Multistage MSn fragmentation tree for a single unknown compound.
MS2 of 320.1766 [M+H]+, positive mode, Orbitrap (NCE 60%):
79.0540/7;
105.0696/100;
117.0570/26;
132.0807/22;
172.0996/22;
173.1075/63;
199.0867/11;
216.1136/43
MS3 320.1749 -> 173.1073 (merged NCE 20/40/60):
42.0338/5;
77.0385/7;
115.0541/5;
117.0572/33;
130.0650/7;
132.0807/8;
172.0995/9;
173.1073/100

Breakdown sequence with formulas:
C20H22N3O+ -(C9H9NO)-> C11H13N2+
Molecular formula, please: C20H21N3O
Proposed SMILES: Cc1cc(C)n(-c2ccc(C(=O)NC(C)c3ccccc3)cc2)n1
